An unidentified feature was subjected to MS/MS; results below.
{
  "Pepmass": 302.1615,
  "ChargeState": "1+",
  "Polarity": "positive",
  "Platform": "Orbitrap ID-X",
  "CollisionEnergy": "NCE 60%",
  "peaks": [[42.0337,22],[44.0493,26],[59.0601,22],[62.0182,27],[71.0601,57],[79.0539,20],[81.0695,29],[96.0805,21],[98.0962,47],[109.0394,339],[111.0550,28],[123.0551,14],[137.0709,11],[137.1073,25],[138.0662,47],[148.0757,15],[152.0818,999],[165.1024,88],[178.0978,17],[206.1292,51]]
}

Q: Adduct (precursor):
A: [M+H]+
Q: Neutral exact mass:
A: 301.1539
Q: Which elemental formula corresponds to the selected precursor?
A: C15H20N5O2+
Q: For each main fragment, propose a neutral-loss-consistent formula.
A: 165.1024 C9H13N2O+; 152.0818 C7H10N3O+; 109.0394 C5H5N2O+
Q: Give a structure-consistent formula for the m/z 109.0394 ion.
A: C5H5N2O+
Q: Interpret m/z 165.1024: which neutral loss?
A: C6H7N3O
Q: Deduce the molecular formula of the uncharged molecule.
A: C15H19N5O2
Q: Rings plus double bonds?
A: 9
Q: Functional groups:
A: aniline nitrogen; piperidine; pyrimidine
Q: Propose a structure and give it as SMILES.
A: Cn1cnc(N2CCCC(COc3ncccn3)C2)cc1=O
